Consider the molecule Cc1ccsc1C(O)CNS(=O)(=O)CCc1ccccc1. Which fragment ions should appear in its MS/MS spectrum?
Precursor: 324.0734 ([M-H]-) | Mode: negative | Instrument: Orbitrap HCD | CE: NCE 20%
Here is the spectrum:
64.9701=100 HO2S-
220.0112=94 C7H10NO3S2-
58.0296=43 C2H4NO-
75.9861=40 CH2NOS-
156.0490=36 C7H10NOS-
121.9918=13 C2H4NO3S-
324.0746=10 C15H18NO3S2-
72.0090=9
226.0549=6 C10H12NO3S-
97.0119=6 C5H5S-
63.9623=5 O2S-
44.9980=3
41.9983=3
169.0331=2 C8H9O2S-
